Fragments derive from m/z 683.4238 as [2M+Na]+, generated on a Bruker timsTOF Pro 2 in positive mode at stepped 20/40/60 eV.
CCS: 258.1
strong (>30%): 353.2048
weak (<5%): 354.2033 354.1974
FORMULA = C17H26N6O
